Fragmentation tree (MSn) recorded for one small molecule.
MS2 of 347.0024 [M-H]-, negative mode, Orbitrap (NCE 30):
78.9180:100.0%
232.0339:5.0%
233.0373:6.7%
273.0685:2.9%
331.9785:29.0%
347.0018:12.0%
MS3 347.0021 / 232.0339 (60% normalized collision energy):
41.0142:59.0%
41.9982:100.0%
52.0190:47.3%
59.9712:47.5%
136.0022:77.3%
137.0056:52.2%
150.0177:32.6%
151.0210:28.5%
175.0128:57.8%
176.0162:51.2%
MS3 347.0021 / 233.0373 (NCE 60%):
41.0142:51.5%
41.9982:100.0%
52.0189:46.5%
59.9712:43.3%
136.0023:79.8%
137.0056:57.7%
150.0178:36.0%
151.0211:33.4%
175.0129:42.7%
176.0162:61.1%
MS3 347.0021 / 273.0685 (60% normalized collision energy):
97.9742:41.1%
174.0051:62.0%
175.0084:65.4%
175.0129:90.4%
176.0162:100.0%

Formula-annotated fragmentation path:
C15H12BrN2O3-, minus CH7BrO gives C14H5N2O2-
FORMULA	C15H13BrN2O3
SMILES	COc1cc(C=Nc2oc(C)c(C)c2C#N)cc(Br)c1O
NAME	2-[(3-bromo-4-hydroxy-5-methoxybenzylidene)amino]-4,5-dimethyl-3-furonitrile
